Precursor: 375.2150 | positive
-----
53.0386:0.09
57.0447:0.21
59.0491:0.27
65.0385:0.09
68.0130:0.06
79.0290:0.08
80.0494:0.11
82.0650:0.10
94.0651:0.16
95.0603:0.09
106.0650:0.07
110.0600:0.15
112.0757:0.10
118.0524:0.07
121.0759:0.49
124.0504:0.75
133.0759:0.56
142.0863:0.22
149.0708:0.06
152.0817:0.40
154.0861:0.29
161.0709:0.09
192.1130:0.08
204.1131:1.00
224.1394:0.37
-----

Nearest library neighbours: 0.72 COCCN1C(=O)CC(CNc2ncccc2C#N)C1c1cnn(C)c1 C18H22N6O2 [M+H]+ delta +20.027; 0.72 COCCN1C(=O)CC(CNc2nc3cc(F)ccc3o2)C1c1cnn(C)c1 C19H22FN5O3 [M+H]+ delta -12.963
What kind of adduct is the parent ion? [M+H]+
Formula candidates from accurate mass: C18H31F5S (+2.8 ppm), C18H26N6O3 (+2.9 ppm), C10H30N8O5S (+4.6 ppm); 27 CHNOPSFCl formulas within 5 ppm
Based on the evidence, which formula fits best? C18H26N6O3
Main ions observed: 204.1131 C11H14N3O+; 152.0817 C7H10N3O+; 133.0759 C8H9N2+; 124.0504 C5H6N3O+; 121.0759 C7H9N2+
List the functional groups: lactam, methoxy, pyrazole, pyrimidine
Tentative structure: CCOc1cc(NCC2CC(=O)N(CCOC)C2c2cnn(C)c2)ncn1
Instrument: Orbitrap ID-X, MSn scans merged into one pseudo-MS2
Energy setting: merged NCE 20/30/40/60
